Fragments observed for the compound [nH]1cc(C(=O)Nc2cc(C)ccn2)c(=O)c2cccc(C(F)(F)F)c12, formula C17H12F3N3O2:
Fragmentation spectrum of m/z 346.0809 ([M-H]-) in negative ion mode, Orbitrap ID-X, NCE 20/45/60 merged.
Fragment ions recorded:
intense [30-100%] at m/z 212.0319, 346.0801 [C17H11F3N3O2-].
moderate [5-30%] at m/z 107.0609 [C6H7N2-], 192.0258.
faint [0-5%] at m/z 172.0197.
